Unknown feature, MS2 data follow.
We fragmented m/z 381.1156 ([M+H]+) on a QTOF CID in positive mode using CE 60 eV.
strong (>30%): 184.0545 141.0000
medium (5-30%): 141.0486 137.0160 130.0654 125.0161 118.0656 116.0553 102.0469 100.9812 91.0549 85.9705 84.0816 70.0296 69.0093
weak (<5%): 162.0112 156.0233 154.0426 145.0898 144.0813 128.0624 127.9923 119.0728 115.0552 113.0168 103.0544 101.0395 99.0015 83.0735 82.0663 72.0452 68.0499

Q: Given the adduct [M+H]+, what is the neutral mass? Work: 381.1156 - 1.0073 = 380.1083 Da.
Of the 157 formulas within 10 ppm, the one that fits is C17H21ClN4O2S (+2.5 ppm, RDBE 9).
Working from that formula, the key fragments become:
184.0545 C7H10N3OS+, loss of C10H12ClNO
141.0486 C6H9N2S+, loss of C11H13ClN2O2
137.0160 C6H5N2S+, loss of C11H17ClN2O2
130.0654 C9H8N+, loss of C8H14ClN3O2S
125.0161 C5H5N2S+, loss of C12H17ClN2O2
102.0469 C8H6+, loss of C9H16ClN4O2S
91.0549 C7H7+, loss of C10H15ClN4O2S; benzyl/tropylium
70.0296 C3H4NO+, loss of C14H18ClN3OS
69.0093 C2HN2O+, loss of C15H21ClN2OS
The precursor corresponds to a C17H21ClN4O2S species with structure C1CN(C(=O)Nc2nnc(CCCC)s2)CC(c2ccccc2Cl)O1.
